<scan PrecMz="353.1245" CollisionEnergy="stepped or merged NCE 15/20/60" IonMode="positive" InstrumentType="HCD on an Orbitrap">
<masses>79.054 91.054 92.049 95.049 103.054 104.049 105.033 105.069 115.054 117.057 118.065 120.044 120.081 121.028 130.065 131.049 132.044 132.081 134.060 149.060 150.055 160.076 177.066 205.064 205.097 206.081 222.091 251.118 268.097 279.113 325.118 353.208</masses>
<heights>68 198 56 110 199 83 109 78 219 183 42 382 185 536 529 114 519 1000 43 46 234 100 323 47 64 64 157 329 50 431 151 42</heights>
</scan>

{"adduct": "[M+H]+", "formula": "C18H16N4O4", "name": "(2S)-2-[[2-(4-oxo-1,2,3-benzotriazin-3-yl)acetyl]amino]-3-phenylpropanoic acid", "smiles": "O=C(Cn1nnc2ccccc2c1=O)NC(Cc1ccccc1)C(=O)O"}
